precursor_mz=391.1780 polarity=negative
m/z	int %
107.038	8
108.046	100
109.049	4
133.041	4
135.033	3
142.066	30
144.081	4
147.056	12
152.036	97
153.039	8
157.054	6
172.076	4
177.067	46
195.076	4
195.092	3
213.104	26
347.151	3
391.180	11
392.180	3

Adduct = [M-H]-
Formula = C22H24N4O3
Fragments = 177.067 C9H9N2O2-; 142.066 C10H8N-; 108.046 C6H6NO-
Smiles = Cc1cc(=O)c(C(=O)N2CCOCC2c2c(C)nn(-c3ccccc3)c2C)c[nH]1
Name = 5-[3-(3,5-dimethyl-1-phenyl-1H-pyrazol-4-yl)morpholine-4-carbonyl]-2-methyl-1,4-dihydropyridin-4-one
Instrument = Bruker timsTOF Pro 2
Collision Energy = 40 eV
Ccs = 198.5
